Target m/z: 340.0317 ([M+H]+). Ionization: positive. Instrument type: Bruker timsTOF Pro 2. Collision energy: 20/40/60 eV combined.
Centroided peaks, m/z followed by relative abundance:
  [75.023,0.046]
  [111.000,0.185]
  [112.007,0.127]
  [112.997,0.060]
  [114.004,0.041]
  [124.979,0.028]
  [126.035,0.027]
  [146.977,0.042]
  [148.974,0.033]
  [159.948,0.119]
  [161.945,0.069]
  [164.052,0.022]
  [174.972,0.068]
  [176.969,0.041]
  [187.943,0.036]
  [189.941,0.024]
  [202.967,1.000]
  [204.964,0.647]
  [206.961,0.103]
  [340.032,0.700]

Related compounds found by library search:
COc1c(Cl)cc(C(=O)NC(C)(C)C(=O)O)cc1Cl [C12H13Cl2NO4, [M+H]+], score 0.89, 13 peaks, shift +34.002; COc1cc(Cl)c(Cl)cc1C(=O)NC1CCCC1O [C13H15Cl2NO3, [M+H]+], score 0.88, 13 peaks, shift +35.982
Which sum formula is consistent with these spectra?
C13H13Cl2F2NO3
Interpreted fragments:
174.972 C7H5Cl2O+; 112.007 C6H5Cl+; 111.000 C6H4Cl+
Proposed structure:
COc1cc(Cl)c(C(=O)N2CCC(O)(C(F)F)C2)cc1Cl
